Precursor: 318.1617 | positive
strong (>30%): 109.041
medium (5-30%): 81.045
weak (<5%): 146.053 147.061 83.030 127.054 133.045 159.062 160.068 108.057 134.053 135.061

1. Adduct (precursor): [M+H]+
2. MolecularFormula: C17H20FN3O2
3. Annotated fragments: 147.061 C10H8F+, 146.053 C10H7F+
4. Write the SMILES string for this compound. Cn1cnc(C(=O)NCC2(c3ccc(F)cc3)CCOCC2)c1
5. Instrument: Bruker timsTOF Pro 2
6. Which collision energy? 60 eV
7. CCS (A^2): 178.1
